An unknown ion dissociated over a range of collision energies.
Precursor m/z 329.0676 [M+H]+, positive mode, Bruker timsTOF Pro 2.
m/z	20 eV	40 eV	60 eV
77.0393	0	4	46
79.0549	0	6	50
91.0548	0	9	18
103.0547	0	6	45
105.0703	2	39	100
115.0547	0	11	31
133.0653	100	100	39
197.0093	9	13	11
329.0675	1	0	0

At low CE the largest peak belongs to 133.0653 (C9H9O+); by high CE, 105.0703 (C8H9+) is largest.
{"fragments": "197.0093 C6H5ClF3N2+, 133.0653 C9H9O+, 115.0547 C9H7+, 105.0703 C8H9+, 103.0547 C8H7+, 91.0548 C7H7+", "formula": "C15H12ClF3N2O", "smiles": "OC1Cc2ccccc2C1Nc1ncc(C(F)(F)F)cc1Cl", "name": "(1R,2S)-1-{[3-chloro-5-(trifluoromethyl)pyridin-2-yl]amino}-2,3-dihydro-1H-inden-2-ol"}
